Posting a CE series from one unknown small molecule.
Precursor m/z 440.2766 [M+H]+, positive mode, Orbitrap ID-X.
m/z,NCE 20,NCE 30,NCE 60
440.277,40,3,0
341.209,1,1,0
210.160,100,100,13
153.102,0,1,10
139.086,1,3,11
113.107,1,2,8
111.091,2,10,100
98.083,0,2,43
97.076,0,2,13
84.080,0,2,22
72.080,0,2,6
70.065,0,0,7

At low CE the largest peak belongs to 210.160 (C11H20N3O+); by high CE, 111.091 (C6H11N2+) is largest.
Question: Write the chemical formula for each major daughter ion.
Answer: 210.160 C11H20N3O+; 153.102 C8H13N2O+; 139.086 C7H11N2O+; 111.091 C6H11N2+; 98.083 C5H10N2+; 97.076 C5H9N2+; 84.080 C5H10N+
Question: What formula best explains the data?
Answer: C23H33N7O2
Question: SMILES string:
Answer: O=C(CN1CCN(Cc2nc(-c3ccc(N4CCCCC4)nc3)no2)CC1)N1CCCC1
